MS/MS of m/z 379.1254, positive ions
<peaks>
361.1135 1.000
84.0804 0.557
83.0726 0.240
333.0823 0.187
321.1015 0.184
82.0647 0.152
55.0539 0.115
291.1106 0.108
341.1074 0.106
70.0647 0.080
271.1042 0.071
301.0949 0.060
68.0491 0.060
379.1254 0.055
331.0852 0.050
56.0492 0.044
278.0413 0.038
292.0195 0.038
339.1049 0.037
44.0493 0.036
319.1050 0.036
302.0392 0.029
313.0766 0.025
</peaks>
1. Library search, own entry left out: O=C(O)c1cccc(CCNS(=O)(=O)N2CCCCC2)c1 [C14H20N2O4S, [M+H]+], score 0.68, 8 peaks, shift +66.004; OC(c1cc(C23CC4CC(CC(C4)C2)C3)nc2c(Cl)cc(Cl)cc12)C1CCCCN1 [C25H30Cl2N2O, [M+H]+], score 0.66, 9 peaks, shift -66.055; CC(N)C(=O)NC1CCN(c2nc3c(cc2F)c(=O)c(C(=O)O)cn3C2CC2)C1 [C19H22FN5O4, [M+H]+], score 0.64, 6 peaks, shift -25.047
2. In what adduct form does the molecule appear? [M+H]+
3. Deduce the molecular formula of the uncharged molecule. C17H16F6N2O
4. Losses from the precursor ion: H2O (water) to 361.1135
5. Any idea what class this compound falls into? 4-quinolinemethanols
6. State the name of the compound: mefloquine
7. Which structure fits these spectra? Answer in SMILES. OC(c1cc(C(F)(F)F)nc2c(C(F)(F)F)cccc12)C1CCCCN1
8. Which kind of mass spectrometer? Orbitrap ID-X
9. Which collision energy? NCE 45
